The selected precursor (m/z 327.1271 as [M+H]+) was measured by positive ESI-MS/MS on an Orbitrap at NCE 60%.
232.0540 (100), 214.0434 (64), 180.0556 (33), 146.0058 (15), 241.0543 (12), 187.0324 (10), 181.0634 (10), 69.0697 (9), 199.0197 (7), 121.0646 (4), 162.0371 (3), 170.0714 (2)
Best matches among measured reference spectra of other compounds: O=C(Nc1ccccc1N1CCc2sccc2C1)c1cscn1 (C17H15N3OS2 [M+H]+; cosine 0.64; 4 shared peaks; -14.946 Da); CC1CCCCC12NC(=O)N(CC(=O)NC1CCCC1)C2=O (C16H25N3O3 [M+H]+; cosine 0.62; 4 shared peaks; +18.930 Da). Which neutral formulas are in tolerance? C16H20ClFN2O2 (+0.3 ppm), C17H18N4OS (-0.9 ppm), C18H24Cl2O (-1.8 ppm), C10H20F5N2O2P (+4.8 ppm); 26 CHNOPSFCl formulas within 5 ppm. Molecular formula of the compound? C17H18N4OS. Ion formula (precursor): C17H19N4OS+. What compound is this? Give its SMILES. c1(C(=O)NC2CCCC2)cc(C)n2nc(-c3cccs3)cc2n1. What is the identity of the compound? N-CYCLOPENTYL-7-METHYL-2-(THIOPHEN-2-YL)PYRAZOLO[1,5-A]PYRIMIDINE-5-CARBOXAMIDE.
